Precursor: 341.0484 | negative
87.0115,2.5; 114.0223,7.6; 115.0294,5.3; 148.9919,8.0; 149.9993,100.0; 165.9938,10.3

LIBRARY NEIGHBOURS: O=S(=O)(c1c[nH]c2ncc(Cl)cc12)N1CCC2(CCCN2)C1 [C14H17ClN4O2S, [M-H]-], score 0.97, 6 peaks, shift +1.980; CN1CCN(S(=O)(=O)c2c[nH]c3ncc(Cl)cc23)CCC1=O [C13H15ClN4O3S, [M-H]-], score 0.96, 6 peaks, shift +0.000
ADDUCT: [M-H]-
NEUTRAL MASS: 342.0553
CANDIDATE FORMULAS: C13H15ClN4O3S (+1.0 ppm), C16H8F2N4O3 (-2.3 ppm), C9H19ClF3N2O2PS (+3.3 ppm), C10H12F6O6 (+5.5 ppm), C10H16Cl2F4N2O2 (+9.3 ppm); 124 CHNOPSFCl formulas within 10 ppm
FORMULA: C13H15ClN4O3S
FRAGMENTS: 148.9919 C7H2ClN2-; 115.0294 C7H3N2-
GROUPS: amide; sulfonamide; pyridine; pyrrolidine; aryl chloride
SMILES: CC(=O)NC1CCN(S(=O)(=O)c2c[nH]c3ncc(Cl)cc23)C1
INSTRUMENT: Bruker timsTOF Pro 2
COLLISION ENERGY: 60 eV
CCS: 166.7
